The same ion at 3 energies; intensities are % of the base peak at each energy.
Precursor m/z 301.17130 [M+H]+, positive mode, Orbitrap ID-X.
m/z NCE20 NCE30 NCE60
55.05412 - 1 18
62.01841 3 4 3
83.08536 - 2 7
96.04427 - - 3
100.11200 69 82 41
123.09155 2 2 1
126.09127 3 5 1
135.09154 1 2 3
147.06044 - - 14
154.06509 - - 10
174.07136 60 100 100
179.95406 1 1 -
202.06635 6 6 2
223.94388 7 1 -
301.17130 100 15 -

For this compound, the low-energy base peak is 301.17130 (C18H22FN2O+) and the high-energy base peak is 174.07136 (C11H9FN+).
Q: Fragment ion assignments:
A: 174.07136 C11H9FN+; 154.06509 C11H8N+; 100.11200 C6H14N+; 55.05412 C4H7+
Q: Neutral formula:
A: C18H21FN2O
Q: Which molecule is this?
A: 2-[1-(4-FLUOROPHENYL)-1H-PYRROL-2-YL]-1-(3-METHYLPIPERIDIN-1-YL)ETHAN-1-ONE
Q: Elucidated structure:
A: CC1CCCN(C(=O)Cc2cccn2-c2ccc(F)cc2)C1
